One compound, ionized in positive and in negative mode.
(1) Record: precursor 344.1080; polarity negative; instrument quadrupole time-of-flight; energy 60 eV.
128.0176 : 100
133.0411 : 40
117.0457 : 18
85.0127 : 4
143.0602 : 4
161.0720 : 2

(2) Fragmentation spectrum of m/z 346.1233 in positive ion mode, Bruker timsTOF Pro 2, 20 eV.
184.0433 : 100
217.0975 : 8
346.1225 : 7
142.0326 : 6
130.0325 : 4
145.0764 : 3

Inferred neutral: 345.1153 from 344.1080 as [M-H]-; 345.1160 from 346.1233 as [M+H]+
From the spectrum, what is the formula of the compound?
C17H19N3O3S
Q: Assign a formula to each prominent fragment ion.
from the [M-H]- precursor, 143.0602 C9H7N2-, 133.0411 C7H5N2O-, 128.0176 C5H6NOS-, 117.0457 C7H5N2-
Please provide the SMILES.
Cc1sc(=O)n(CCC(=O)N2CCC(=O)Nc3ccccc32)c1C
